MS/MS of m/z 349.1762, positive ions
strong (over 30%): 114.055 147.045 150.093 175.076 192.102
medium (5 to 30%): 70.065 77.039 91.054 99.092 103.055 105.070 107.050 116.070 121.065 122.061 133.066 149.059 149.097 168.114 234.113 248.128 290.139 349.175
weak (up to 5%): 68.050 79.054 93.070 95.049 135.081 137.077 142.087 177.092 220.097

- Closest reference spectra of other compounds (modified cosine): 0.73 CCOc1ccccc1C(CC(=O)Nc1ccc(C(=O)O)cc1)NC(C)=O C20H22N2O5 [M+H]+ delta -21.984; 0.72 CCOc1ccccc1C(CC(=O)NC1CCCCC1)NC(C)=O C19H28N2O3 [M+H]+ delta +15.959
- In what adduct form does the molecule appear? [M+H]+
- Formulas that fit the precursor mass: C9H26F2N8S2 (-0.2 ppm), C10H26ClFN6O4 (+0.3 ppm), C18H24N2O5 (+1.2 ppm), C11H21F5N6O (-2.2 ppm), C14H20N8O3 (+8.9 ppm); 56 CHNOPSFCl formulas within 10 ppm
- Which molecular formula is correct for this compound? C18H24N2O5
- Peak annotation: 192.102 C11H14NO2+, 150.093 C9H12NO+, 147.045 C9H7O2+
- double_bond_equivalents: 8
- Propose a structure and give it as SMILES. CCOc1ccccc1C(CC(=O)N1CCCC1C(=O)O)NC(C)=O
- Can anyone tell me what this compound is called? 1-[3-acetamido-3-(2-ethoxyphenyl)propanoyl]pyrrolidine-2-carboxylic acid
- Instrument: Bruker timsTOF Pro 2
- Which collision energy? stepped 20/40/60 eV
- CCS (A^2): 181.8
